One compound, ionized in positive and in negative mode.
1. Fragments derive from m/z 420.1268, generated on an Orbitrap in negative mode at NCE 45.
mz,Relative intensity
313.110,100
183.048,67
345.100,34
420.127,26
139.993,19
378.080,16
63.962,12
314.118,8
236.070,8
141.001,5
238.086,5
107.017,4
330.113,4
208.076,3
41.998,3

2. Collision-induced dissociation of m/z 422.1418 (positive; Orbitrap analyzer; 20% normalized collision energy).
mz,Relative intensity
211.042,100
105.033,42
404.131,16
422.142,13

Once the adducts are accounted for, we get 421.1341 from 420.1268 as [M-H]-, 421.1345 from 422.1418 as [M+H]+.
FORMULA	C24H23NO4S
FRAGMENTS	from the [M-H]- precursor, 378.080 C21H16NO4S-; 313.110 C21H15NO2-; 183.048 C9H11O2S-; 139.993 C6H4O2S-; 63.962 O2S-
SMILES	Cc1ccc(NC(=O)c2ccc(S(=O)(=O)C(C)C)cc2)c(C(=O)c2ccccc2)c1
